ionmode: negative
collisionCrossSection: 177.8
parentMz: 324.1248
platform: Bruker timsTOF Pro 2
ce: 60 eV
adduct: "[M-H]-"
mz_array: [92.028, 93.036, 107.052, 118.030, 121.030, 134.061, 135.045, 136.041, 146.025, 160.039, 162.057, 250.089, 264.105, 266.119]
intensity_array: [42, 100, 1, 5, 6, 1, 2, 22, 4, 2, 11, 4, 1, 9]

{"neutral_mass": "325.1314", "precursor_ion": "C19H18NO4-", "fragments": "136.041 C7H6NO2-; 93.036 C6H5O-; 92.028 C6H4O-", "formula": "C19H19NO4", "rdbe": "11", "groups": "carboxylic acid, amide, benzene ring", "smiles": "C1(C)Cc2ccccc2CN1C(=O)c1cccc(OCC(=O)O)c1"}
